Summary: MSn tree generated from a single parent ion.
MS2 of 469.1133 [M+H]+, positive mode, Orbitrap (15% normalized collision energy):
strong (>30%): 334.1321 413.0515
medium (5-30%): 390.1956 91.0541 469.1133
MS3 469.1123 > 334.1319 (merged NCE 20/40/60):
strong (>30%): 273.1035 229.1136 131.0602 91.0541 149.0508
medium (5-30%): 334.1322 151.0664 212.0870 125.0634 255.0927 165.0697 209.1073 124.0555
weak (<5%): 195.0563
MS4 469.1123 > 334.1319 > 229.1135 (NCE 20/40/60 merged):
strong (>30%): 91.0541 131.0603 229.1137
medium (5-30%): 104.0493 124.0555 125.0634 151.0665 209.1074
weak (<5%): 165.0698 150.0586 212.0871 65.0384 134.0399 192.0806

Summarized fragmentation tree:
C21H27BrFN2O4+ -(C4H8Br)-> C17H19FN2O4+
{"formula": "C21H26BrFN2O4", "smiles": "CC(C)(C)OC(=O)Nc1cc(Br)c(NCC(O)COCc2ccccc2)cc1F"}
